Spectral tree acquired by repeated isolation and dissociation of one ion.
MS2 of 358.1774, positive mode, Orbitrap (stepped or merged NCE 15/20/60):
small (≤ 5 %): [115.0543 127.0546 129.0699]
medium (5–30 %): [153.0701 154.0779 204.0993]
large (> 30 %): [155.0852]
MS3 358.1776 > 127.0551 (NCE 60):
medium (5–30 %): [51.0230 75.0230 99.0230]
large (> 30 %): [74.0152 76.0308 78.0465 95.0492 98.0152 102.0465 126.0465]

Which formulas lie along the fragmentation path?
C22H23F3N+ -(C12H16F3N)-> C10H7+
Adduct: [M+H]+
Formula: C22H22F3N
Smiles: CC(NCCCc1cccc(C(F)(F)F)c1)c1cccc2ccccc12
Name: Cinacalcet
